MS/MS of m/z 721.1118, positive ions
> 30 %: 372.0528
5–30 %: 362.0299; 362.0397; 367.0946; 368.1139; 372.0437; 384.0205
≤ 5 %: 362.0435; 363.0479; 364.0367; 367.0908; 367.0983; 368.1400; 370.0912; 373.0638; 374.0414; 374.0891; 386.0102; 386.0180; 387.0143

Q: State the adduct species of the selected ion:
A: [2M+Na]+
Q: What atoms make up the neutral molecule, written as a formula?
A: C16H15NO6S
Q: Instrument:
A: Bruker timsTOF Pro 2
Q: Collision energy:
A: 20 eV
Q: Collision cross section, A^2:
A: 244.6
